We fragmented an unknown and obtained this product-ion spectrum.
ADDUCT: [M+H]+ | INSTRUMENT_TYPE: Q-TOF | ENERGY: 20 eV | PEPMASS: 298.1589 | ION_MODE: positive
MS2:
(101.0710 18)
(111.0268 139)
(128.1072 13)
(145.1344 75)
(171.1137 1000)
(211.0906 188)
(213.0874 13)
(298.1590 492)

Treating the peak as [M+H]+ leaves a neutral of 298.1589 - 1.0073 = 297.1516 Da.
22 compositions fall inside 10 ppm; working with C14H23N3O2S (+1.8 ppm; RDBE 5).
Interpreting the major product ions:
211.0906 C10H15N2OS+, loss of morpholine (C4H9NO)
171.1137 C8H15N2O2+, loss of C6H9NS
145.1344 C7H17N2O+, loss of C7H7NOS
111.0268 C6H7S+, loss of C8H17N3O2
Structure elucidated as Cc1ccsc1CNC(=O)NCCCN1CCOCC1; its formula is C14H23N3O2S.
